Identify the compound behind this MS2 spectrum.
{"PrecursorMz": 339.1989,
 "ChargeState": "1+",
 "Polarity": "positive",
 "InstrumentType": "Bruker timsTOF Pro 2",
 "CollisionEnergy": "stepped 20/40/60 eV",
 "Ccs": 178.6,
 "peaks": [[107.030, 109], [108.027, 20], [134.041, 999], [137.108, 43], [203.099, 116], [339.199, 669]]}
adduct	[M+H]+
formula	C20H23FN4
smiles	Cc1nc2c(n1C1CCN(Cc3ccc(F)c(C#N)c3)C1)CCCC2
